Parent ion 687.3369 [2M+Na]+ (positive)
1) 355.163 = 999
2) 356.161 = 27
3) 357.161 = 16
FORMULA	C18H24N2O4
INSTRUMENT	Bruker timsTOF Pro 2
COLLISION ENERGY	20 eV
CCS	255.3
